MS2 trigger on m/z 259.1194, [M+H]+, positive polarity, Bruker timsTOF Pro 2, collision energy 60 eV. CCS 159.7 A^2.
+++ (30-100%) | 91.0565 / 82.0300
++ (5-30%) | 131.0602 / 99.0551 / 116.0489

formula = C13H14N4O2
name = {1-[3-(4-methylphenyl)-1,2,4-oxadiazol-5-yl]cyclopropyl}urea
smiles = Cc1ccc(-c2noc(C3(NC(N)=O)CC3)n2)cc1
